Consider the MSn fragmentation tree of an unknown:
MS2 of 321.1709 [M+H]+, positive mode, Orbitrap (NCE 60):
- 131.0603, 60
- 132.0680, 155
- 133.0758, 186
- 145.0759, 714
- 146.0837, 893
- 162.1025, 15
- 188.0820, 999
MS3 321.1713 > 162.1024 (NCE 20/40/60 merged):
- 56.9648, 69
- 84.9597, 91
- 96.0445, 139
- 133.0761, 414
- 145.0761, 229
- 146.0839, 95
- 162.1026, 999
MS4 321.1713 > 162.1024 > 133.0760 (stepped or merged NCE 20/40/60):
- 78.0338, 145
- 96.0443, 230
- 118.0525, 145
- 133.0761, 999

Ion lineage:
C19H21N4O+ -(C10H9NO)-> C9H12N3+ -(CH3N)-> C8H9N2+
{"formula": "C19H20N4O", "smiles": "c1ccn2c(CNC(=O)NCC3Cc4ccccc43)c(C)nc2c1"}
